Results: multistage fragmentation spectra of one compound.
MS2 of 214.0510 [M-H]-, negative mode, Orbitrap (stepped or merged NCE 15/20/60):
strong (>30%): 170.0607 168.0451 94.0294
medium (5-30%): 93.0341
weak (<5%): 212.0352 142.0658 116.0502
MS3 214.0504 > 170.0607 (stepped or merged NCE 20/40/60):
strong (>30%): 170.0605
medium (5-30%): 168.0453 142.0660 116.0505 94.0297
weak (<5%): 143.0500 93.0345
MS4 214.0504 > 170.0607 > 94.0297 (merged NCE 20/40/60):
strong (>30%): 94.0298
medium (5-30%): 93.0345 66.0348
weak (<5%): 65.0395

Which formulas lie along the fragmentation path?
C12H8NO3- -(CO2)-> C11H8NO- -(C6H4)-> C5H4NO-
{"formula": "C12H9NO3", "smiles": "O=C(O)c1ccncc1Oc1ccccc1"}
